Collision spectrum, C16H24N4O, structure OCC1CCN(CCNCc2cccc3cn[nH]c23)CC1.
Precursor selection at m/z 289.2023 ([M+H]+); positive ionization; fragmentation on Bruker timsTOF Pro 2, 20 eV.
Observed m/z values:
质荷比;相对强度;归属
131.061;0.169;C8H7N2+
142.123;0.705;C8H16NO+
159.150;0.182;C8H19N2O+
174.104;0.125;C10H12N3+
289.203;1.000;C16H25N4O+
